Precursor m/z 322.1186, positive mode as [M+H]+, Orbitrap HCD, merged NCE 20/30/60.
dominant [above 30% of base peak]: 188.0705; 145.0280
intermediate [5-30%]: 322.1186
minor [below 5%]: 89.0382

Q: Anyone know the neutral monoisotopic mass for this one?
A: 321.1113
Q: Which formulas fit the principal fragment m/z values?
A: 188.0705 C11H10NO2+; 145.0280 C9H5O2+; 89.0382 C7H5+
Q: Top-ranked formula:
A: C18H15N3O3
Q: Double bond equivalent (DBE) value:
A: 13
Q: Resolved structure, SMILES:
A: O=C(NCCn1cc(-c2ccco2)cn1)c1cc2ccccc2o1
